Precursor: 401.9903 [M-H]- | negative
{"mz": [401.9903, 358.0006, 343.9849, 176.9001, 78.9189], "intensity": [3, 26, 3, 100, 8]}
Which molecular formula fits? C17H14BrN3O2S. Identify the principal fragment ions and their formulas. 358.0006 C16H13BrN3S-, 176.9001 C2BrN3S-, 78.9189 Br-. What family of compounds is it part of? Azoles / Triazoles. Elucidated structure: c1(-n2c(Br)nnc2SCC(=O)O)ccc(C2CC2)c2ccccc12. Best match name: Lesinurad. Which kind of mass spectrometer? Orbitrap ID-X. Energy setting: NCE 15%.
